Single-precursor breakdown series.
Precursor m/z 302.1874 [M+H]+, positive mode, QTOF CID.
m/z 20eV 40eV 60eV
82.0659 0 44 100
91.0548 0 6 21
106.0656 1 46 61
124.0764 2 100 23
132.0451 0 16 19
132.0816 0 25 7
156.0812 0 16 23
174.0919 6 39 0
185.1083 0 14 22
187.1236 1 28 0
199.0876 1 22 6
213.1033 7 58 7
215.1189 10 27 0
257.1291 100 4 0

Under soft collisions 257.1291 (C15H17N2O2+) leads; under hard collisions 82.0659 (C5H8N+) leads.
What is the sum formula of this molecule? C17H23N3O2. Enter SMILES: c1cccc(NC(=O)C(C)c2c(C)noc2C)c1CNCC.
